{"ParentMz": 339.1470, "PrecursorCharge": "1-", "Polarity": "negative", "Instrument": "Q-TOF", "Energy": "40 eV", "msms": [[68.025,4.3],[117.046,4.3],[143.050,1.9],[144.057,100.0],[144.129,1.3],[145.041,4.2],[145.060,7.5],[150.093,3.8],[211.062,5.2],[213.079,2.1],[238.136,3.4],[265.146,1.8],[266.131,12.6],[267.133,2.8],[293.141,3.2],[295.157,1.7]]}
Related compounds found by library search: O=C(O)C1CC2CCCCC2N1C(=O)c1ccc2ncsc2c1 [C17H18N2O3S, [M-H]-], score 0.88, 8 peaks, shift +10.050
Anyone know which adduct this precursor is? [M-H]-
Which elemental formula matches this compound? C18H20N4O3
Can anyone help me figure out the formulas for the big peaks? 266.131 C16H16N3O-, 211.062 C11H7N4O-, 144.057 C8H6N3-
Proposed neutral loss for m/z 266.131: C2H3NO2
Deduced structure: O=C(O)C1CC2CCCCC2N1C(=O)c1ccc(-n2cncn2)cc1
